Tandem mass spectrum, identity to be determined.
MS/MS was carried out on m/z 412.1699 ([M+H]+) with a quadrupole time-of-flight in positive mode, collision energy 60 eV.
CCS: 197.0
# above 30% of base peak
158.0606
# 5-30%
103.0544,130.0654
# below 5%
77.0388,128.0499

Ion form [M+H]+; neutral M computed as 412.1699 - 1.0073 = 411.1626.
Tolerance 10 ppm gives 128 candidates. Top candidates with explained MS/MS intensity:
C22H23ClFN5 +0.1 ppm, 100%
C30H21NO +0.8 ppm, 100%
C22H25N3O3S +2.3 ppm, 100%
C14H21N9O6 +2.8 ppm, 100%
Fragment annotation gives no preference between C22H25N3O3S and C30H21NO; C22H25N3O3S is the formula (+2.3 ppm, RDBE 12).
Top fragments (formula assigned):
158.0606 C10H8NO+, loss of C12H18N2O2S
130.0654 C9H8N+, loss of C13H18N2O3S; indolylmethyl (quinolinium)
Substructures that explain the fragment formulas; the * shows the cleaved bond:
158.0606 *C(=O)c1cn(C)c2ccccc12
130.0654 *c1cn(C)c2ccccc12
Result: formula C22H25N3O3S, SMILES Cc1ccc(S(=O)(=O)N2CCCN(C(=O)c3cn(C)c4ccccc34)CC2)cc1
